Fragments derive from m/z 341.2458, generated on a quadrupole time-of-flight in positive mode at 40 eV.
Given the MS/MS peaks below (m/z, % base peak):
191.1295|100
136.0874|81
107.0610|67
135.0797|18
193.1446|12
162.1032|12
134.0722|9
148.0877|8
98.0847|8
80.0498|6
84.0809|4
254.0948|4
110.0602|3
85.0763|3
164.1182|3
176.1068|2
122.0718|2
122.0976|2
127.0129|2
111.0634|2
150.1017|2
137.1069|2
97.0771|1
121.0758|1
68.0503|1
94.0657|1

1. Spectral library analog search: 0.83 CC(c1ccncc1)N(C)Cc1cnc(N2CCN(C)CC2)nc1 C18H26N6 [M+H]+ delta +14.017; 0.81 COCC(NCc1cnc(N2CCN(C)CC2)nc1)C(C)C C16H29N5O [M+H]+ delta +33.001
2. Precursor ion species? [M+H]+
3. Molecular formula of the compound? C19H28N6
4. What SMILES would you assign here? N(Cc1cnc(N2CCN(C)CC2)nc1)C(c1ccncc1)C(C)C
